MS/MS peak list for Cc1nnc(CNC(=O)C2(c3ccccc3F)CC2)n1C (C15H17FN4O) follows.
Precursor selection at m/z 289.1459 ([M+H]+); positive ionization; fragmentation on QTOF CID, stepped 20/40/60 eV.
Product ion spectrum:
[
* Mz 135.061 Int 100 [C9H8F+]
* Mz 289.146 Int 89 [C15H18FN4O+]
* Mz 115.055 Int 57
* Mz 109.046 Int 30 [C7H6F+]
* Mz 133.046 Int 29 [C9H6F+]
* Mz 110.072 Int 14
* Mz 163.056 Int 7 [C10H8FO+]
* Mz 98.072 Int 4 [C4H8N3+]
]
CCS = 167.4
